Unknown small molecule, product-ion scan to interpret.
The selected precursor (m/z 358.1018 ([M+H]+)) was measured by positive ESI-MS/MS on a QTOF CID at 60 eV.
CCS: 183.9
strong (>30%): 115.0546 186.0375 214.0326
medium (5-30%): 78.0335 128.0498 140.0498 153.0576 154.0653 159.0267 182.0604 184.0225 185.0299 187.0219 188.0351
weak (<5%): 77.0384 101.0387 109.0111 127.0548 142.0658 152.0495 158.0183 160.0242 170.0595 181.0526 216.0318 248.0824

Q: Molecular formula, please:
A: C21H15N3OS
Q: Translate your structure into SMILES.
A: O=C(Nc1ccc2ccccc2n1)c1cccnc1Sc1ccccc1
